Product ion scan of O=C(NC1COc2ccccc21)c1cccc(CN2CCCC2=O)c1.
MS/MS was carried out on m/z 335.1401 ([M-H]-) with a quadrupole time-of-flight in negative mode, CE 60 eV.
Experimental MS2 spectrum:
peak_mz | RelativeIntensity | Annotation
:-: | :-: | :-:
93.0352 | 100 | C6H5O-
84.0460 | 60 | C4H6NO-
118.0303 | 50 | C7H4NO-
117.0340 | 25 | C8H5O-
107.0500 | 7 | C7H7O-
236.0728 | 5 | C15H10NO2-
90.0347 | 4 | C6H4N-
133.0294 | 4 | C8H5O2-
174.0917 | 2 | C11H12NO-
199.0876 | 2 | C12H11N2O-
CCS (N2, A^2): 189.2
